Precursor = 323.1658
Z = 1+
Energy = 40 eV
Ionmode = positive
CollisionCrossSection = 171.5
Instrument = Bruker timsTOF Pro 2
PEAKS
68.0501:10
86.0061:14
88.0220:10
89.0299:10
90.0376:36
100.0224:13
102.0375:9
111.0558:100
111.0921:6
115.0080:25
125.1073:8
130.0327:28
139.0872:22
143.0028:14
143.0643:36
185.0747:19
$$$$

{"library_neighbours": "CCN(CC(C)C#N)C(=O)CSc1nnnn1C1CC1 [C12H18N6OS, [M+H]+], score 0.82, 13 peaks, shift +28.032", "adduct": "[M+H]+", "formula": "C14H22N6OS", "rdbe": "7", "groups": "amide; nitrile; thioether", "smiles": "CCN(CC(C)C#N)C(=O)CSc1nnnn1C1CCCC1", "name": "N-(2-cyano-2-methylethyl)-2-[(1-cyclopentyl-1H-1,2,3,4-tetrazol-5-yl)sulfanyl]-N-ethylacetamide"}
